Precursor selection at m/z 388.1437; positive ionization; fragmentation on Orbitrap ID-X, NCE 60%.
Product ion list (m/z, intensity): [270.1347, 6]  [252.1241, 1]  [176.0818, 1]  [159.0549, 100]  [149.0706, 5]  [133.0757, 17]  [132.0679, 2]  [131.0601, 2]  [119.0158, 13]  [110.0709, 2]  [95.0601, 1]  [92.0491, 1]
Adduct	[M+H]+
Formula	C18H21N5O3S
Smiles	Cc1nn(C2CCS(=O)(=O)C2)c(C)c1NC(=O)c1ccc2c(c1)ncn2C
